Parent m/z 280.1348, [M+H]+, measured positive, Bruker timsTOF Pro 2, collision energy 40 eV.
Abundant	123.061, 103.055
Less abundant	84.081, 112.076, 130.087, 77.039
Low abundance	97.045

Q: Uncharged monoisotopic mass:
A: 279.1271
Q: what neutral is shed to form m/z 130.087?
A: C9H7FO
Q: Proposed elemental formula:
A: C15H18FNO3
Q: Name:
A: 1-[2-(3-fluorophenyl)propanoyl]piperidine-3-carboxylic acid
Q: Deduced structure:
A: C1(C(=O)O)CCCN(C(=O)C(C)c2cccc(F)c2)C1
